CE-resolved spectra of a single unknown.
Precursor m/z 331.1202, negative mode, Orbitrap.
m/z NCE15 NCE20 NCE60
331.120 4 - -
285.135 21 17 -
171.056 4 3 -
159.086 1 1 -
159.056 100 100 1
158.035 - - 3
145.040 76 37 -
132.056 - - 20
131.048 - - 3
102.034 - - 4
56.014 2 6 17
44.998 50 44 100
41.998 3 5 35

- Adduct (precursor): [M-H]-
- Top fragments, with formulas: 159.056 C9H7N2O-, 145.040 C8H5N2O-, 41.998 CNO-
- What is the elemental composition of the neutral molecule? C19H16N4O2
- Compound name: 3-cyano-N-[1-(3-phenyl-1,2,4-oxadiazol-5-yl)propan-2-yl]benzamide
- Structure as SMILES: c1(CC(C)NC(=O)c2cccc(C#N)c2)nc(-c2ccccc2)no1
